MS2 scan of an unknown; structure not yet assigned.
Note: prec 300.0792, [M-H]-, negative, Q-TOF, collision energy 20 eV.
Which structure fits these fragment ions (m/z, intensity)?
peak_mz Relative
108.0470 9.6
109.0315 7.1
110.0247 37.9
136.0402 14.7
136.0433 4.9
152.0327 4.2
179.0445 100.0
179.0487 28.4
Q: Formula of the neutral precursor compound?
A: C15H12FN3O3
Q: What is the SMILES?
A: CC(NC(=O)c1ccoc1)c1nc(-c2cccc(F)c2)no1
